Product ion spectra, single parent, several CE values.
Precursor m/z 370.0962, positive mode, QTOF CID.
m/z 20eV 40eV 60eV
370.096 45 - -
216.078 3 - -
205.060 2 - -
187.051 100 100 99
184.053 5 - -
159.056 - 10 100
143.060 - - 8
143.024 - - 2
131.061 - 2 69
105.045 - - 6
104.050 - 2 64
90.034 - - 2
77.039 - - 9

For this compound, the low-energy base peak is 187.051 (C10H7N2O2+) and the high-energy base peak is 159.056 (C9H7N2O+).
Question: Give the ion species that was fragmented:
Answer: [M+H]+
Question: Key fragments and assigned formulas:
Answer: 187.051 C10H7N2O2+, 159.056 C9H7N2O+, 131.061 C8H7N2+
Question: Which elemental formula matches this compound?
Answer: C19H16ClN3O3
Question: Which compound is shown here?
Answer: 3-[3-(2-chlorophenoxy)azetidine-1-carbonyl]-7-methyl-1,8-naphthyridin-4-ol
Question: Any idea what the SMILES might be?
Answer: c1ccc(Cl)c(OC2CN(C(=O)c3cnc4nc(C)ccc4c3O)C2)c1
